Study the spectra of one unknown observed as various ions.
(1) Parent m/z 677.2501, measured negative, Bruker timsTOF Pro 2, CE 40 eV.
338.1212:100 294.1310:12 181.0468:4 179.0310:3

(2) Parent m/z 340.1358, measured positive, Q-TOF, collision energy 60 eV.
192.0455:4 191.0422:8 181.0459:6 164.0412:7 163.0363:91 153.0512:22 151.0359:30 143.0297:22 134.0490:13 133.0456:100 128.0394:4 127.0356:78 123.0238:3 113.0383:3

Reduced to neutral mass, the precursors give 339.1287 from 677.2501 as [2M-H]-; 339.1285 from 340.1358 as [M+H]+.
Formula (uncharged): C17H19F2NO4
Dominant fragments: from the [2M-H]- precursor, 338.1212 C17H18F2NO4-, 294.1310 C16H18F2NO2-
Elucidated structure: O=C(O)CN(C(=O)C1CC1c1ccc(F)c(F)c1)C1CCOCC1
Which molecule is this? 2-{1-[2-(3,4-difluorophenyl)cyclopropyl]-N-(oxan-4-yl)formamido}acetic acid
